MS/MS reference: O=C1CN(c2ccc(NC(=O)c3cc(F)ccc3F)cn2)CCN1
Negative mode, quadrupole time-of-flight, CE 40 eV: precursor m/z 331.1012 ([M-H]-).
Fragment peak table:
+ (<5%): 139.0479 | ++ (5-30%): 73.0077 [C6H-], 178.0453, 217.0634, 217.0726 [C10H9N4O2-] | +++ (>30%): 93.0144 [C6H2F-], 113.0200 [C6H3F2-], 148.0506 [C7H6N3O-]
CCS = 264.6
